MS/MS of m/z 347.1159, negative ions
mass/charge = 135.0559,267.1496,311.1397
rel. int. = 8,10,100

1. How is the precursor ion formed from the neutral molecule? [M+Cl]-
2. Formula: C18H20N2O3
3. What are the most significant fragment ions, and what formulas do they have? 311.1397 C18H19N2O3-, 267.1496 C17H19N2O-, 135.0559 C7H7N2O-
4. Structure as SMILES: Cc1ncc(C(=O)O)cc1C(=O)NCc1ccc(C(C)C)cc1
5. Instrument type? Orbitrap ID-X
6. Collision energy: NCE 20
